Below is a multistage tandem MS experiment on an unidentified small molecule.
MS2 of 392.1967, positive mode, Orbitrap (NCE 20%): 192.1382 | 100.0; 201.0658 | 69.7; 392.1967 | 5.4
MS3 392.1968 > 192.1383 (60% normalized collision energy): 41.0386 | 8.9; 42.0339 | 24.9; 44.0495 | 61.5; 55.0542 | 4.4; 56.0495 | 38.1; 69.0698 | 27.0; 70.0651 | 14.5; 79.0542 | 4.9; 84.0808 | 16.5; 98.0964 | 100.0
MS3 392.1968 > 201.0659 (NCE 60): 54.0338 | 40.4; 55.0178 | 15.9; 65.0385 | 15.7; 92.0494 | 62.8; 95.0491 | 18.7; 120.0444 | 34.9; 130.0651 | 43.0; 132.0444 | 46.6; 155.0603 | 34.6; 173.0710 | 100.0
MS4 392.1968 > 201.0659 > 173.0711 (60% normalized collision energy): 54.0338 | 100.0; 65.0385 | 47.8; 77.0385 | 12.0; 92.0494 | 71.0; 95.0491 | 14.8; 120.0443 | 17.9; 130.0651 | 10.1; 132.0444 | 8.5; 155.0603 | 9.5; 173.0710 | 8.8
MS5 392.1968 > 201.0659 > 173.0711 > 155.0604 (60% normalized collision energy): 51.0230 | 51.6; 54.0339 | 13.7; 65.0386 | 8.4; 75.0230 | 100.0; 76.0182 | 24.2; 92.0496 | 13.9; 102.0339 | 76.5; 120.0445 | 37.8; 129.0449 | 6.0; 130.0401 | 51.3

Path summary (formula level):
C23H26N3O3+ -(C11H8N2O2)-> C12H18NO+
C23H26N3O3+ -(C12H17NO)-> C11H9N2O2+ -(CO)-> C10H9N2O+ -(H2O)-> C10H7N2+
Q: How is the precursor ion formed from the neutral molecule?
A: [M+H]+
Q: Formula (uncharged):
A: C23H25N3O3
Q: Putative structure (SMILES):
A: O=C(CCc1nc2ccccc2c(=O)[nH]1)N1CCC(COc2ccccc2)CC1
